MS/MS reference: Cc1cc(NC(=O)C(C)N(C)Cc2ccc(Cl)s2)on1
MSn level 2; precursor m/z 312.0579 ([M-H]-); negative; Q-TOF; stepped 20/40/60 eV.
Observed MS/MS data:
30-100% | 312.0589 / 276.0822
5-30% | 152.0542 / 97.0412
0-5% | 195.0575 / 137.0300 / 124.0228 / 116.9563 / 96.0046 / 80.9801
Ion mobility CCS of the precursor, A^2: 176.1
